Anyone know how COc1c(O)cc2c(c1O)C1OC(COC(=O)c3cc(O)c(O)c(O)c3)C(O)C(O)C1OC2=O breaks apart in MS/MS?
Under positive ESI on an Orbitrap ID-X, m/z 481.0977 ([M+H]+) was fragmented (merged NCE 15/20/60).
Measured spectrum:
peakList = [(143.034, 12, "C6H7O4+"), (153.018, 100, "C7H5O4+"), (209.045, 19, "C10H9O5+"), (213.039, 13, "C9H9O6+"), (251.055, 11, "C12H11O6+"), (275.055, 17, "C14H11O6+"), (293.066, 24, "C14H13O7+"), (319.045, 11, "C15H11O8+")]
